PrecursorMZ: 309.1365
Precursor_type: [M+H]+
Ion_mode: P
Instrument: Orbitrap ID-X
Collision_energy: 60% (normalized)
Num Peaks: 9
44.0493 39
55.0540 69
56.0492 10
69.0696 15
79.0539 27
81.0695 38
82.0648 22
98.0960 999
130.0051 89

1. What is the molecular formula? C16H21ClN2O2
2. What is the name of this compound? 1-(4-{[(3-chloropyridin-4-yl)oxy]methyl}piperidin-1-yl)-2-cyclopropylethan-1-one
3. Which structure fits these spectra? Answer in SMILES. O=C(CC1CC1)N1CCC(COc2ccncc2Cl)CC1
